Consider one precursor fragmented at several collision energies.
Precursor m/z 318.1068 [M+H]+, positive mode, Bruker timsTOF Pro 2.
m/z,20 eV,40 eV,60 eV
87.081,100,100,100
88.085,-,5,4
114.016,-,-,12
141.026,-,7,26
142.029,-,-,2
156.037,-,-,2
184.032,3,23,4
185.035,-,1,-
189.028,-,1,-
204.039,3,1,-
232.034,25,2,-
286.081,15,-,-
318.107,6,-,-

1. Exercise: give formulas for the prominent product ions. 286.081 C12H11F3N3O2+; 232.034 C8H5F3N3O2+; 87.081 C5H11O+
2. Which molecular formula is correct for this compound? C13H14F3N3O3
3. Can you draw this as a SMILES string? FC(F)(F)c1ccc(-c2noc(C(C)(CC)OC)n2)c(=O)[nH]1
